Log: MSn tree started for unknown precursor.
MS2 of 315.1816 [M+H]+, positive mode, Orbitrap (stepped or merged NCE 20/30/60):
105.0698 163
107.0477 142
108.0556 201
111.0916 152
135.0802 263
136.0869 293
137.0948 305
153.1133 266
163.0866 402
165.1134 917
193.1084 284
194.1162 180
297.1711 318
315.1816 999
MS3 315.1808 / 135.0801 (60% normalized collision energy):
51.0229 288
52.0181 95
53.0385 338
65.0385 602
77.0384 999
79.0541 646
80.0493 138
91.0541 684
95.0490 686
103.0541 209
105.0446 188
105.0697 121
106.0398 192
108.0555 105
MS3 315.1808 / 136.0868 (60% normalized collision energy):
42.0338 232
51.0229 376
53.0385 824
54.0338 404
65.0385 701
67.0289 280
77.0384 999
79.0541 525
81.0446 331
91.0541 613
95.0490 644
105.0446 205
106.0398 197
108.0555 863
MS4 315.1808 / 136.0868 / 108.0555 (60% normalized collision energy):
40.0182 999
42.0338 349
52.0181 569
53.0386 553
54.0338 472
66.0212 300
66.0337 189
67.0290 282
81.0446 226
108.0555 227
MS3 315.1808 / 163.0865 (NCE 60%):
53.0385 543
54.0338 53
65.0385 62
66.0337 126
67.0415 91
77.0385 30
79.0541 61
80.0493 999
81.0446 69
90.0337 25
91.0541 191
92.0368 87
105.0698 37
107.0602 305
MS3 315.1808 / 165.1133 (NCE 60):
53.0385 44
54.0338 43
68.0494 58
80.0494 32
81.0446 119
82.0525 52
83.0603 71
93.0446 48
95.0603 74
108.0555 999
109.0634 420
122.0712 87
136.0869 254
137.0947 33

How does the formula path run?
C17H23N4O2+, minus C8H12N4O gives C9H11O+
C17H23N4O2+, minus C10H13NO2 gives C7H10N3+, minus C2H4 gives C5H6N3+
C17H23N4O2+, minus C8H12N2O gives C9H11N2O+
C17H23N4O2+, minus C9H10O2 gives C8H13N4+
State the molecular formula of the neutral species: C17H22N4O2
Assigned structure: CCn1cc(C=NNC(=O)COc2cccc(C)c2C)c(C)n1
